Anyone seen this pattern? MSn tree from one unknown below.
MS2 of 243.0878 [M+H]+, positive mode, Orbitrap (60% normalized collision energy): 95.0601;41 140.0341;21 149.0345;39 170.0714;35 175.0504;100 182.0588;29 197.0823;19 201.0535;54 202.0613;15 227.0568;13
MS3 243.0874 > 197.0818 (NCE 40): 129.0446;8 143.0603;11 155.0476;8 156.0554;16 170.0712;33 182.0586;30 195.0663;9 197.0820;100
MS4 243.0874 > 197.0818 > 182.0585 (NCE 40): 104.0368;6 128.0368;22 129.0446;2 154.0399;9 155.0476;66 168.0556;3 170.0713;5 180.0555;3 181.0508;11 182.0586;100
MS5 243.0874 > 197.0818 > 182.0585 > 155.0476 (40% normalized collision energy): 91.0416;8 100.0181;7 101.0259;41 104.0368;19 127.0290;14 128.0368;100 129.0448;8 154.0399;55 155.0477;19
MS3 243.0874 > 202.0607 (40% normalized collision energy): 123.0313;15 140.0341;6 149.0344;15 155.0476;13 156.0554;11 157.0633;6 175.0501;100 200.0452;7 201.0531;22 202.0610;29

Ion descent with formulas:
C12H11N4O2+ -(CH2O2)-> C11H9N4+ -(CH3)-> C10H6N4+ -(CHN)-> C9H5N3+
C12H11N4O2+ -(C2H3N)-> C10H8N3O2+
Anyone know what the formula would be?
C12H10N4O2
Compound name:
2-(1-methyl-1H-pyrazol-4-yl)imidazo[1,2-a]pyridine-7-carboxylic acid
Compound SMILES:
c1c(C(=O)O)ccn2cc(-c3cnn(C)c3)nc12
